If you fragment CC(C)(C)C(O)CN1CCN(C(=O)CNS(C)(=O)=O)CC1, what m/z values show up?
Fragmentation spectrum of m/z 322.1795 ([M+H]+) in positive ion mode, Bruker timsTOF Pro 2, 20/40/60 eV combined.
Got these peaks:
s [above 30% of base peak]: 234.092 [C8H16N3O3S+]; 322.180 [C13H28N3O4S+] | m [5-30%]: 99.092 [C5H11N2+]; 113.108 [C6H13N2+]; 125.071 [C6H9N2O+]; 248.107 [C9H18N3O3S+]; 304.169 [C13H26N3O3S+] | w [below 5%]: 98.084 [C5H10N2+]
Collision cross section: 173.5
